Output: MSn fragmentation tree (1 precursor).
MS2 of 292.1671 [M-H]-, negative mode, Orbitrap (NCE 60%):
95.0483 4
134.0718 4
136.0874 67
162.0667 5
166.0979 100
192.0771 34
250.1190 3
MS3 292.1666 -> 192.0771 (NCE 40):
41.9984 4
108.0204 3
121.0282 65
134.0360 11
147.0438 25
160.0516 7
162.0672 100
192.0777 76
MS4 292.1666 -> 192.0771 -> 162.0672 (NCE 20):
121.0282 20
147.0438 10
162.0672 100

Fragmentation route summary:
C15H22N3O3- -(C6H12O)-> C9H10N3O2- -(CH2O)-> C8H8N3O-
What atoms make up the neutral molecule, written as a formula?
C15H23N3O3
What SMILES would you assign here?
CC1CC(C)C(C(=O)Nc2cc(C3CCCOC3)[nH]n2)O1
